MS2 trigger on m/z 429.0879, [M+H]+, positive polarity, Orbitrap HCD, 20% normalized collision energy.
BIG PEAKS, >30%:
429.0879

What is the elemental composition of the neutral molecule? C21H18Cl2N4O2
What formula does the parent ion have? C21H19Cl2N4O2+
